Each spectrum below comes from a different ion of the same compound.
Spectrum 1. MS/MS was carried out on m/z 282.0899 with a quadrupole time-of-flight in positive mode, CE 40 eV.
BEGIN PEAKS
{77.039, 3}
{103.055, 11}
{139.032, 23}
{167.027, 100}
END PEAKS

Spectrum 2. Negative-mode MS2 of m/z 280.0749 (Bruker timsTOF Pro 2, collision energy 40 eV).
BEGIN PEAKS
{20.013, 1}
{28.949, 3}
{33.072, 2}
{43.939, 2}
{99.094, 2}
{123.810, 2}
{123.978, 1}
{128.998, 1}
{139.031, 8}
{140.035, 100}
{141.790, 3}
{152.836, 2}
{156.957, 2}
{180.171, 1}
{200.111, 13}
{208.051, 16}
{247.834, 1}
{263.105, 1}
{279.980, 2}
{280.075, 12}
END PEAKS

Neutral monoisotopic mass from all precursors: 281.0826 from 282.0899 as [M+H]+, 281.0822 from 280.0749 as [M-H]-.
FORMULA	C14H16ClNO3
FRAGMENTS	from the [M-H]- precursor, 140.035 C6H6NO3-, 139.031 C8H8Cl-
SMILES	Cc1cc(Cl)c(C(=O)NC2CC(C(=O)O)C2)cc1C
